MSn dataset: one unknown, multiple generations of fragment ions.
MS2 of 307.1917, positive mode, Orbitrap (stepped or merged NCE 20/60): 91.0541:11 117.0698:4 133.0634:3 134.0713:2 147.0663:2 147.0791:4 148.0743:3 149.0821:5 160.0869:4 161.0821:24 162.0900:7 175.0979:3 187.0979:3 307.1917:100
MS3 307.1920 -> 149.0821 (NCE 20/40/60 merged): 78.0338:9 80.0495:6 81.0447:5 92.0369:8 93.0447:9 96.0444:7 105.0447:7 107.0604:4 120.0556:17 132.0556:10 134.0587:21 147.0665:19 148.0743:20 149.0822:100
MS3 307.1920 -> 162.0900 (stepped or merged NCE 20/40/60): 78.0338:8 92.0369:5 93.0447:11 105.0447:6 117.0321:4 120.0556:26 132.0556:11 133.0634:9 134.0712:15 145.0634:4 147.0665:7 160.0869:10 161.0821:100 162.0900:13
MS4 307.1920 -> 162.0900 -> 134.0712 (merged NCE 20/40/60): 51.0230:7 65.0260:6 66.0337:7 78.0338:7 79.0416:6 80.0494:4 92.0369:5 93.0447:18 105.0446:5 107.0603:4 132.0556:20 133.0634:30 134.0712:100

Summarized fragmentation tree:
C19H23N4+ -(C12H14)-> C7H9N4+
C19H23N4+ -(C11H13)-> C8H10N4+ -(CH2N)-> C7H8N3+
adduct	[M+H]+
formula	C19H22N4
smiles	n1c(N2CCC(Cc3ccccc3)CC2)n(C)c2ncccc12
